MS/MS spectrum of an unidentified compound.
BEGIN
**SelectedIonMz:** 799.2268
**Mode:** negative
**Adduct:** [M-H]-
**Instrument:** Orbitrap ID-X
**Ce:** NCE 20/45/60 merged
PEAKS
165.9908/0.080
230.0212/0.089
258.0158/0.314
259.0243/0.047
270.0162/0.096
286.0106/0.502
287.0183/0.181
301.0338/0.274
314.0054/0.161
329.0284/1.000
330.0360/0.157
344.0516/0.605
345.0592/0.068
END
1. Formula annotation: C35H44O21
2. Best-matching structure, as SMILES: C1(OC2C(Oc3c(-c4ccc(O)c(OC)c4)oc4cc(O)c(OC)c(O)c4c3=O)OC(COC3OC(C)C(O)C(O)C3O)C(O)C2O)OC(C)C(O)C(O)C1O
